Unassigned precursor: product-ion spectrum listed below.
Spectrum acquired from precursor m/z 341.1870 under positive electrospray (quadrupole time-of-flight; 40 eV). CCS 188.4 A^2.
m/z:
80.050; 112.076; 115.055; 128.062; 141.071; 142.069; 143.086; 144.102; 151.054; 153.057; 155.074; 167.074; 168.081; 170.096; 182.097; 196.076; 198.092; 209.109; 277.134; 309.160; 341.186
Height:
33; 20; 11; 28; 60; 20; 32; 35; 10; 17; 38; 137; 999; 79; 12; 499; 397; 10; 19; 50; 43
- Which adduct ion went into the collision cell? [M+H]+
- What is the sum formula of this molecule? C20H24N2O3
- Inferred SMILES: COCC1CC(OC)CN1C(=O)c1cncc(-c2cccc(C)c2)c1
